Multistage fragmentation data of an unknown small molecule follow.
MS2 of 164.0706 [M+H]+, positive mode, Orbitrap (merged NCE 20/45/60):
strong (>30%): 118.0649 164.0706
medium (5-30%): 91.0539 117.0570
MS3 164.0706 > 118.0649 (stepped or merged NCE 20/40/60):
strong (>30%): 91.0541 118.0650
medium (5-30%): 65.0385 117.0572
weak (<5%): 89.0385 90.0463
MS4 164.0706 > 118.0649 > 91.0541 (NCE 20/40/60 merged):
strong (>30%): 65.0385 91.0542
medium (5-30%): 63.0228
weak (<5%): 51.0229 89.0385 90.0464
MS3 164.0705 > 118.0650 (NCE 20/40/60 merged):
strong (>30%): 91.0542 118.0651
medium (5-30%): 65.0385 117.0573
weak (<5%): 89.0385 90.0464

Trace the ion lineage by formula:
C9H10NO2+ -(CH2O2)-> C8H8N+ -(CHN)-> C7H7+
Deduce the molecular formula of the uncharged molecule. C9H9NO2
Structure, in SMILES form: O=C(O)C1Cc2ccncc2C1
